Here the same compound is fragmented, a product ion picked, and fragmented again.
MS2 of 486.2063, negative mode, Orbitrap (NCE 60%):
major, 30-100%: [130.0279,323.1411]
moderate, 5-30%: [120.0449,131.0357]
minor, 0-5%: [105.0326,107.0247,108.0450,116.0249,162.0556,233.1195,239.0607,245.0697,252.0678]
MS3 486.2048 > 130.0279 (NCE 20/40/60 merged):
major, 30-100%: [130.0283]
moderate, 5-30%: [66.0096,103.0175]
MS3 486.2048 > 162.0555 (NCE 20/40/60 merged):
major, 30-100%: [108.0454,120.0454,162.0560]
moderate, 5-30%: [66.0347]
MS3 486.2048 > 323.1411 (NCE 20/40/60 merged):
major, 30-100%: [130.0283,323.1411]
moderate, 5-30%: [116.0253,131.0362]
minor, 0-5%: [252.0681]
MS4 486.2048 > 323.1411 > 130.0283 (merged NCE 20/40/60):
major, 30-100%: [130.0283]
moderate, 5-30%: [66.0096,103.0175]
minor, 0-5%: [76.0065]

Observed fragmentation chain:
C26H25FN7O2- -(C17H17FN6)-> C9H8NO2-
C26H25FN7O2- -(C9H9NO2)-> C17H16FN6- -(C11H14FN2)-> C6H2N4-
Which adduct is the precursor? [M-H]-
Neutral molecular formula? C26H26FN7O2
Deduced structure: C=CC(=O)Nc1cccc(Oc2nc(Nc3ccc(N4CCN(C)CC4)c(F)c3)nc3[nH]ccc23)c1
Title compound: Avitinib
